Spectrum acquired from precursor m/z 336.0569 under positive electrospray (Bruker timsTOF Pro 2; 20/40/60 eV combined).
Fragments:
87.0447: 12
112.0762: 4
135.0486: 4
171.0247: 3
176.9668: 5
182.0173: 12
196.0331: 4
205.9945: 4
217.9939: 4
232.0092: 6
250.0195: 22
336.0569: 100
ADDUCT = [M+H]+
FORMULA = C14H16Cl2FNO3
SMILES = O=C(O)CCCN1CCOC(c2cc(F)c(Cl)cc2Cl)C1
